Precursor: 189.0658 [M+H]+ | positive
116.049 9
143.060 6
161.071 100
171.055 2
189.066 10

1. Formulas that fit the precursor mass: C10H8N2O2 (-0.3 ppm), C7H12ClF3 (+3.0 ppm), C5H9ClN6 (+4.3 ppm)
2. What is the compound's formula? C10H8N2O2
3. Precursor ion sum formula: C10H9N2O2+
4. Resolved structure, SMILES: Nc1cc(C(=O)O)nc2ccccc12
5. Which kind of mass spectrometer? Orbitrap ID-X
6. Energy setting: 30% (normalized)
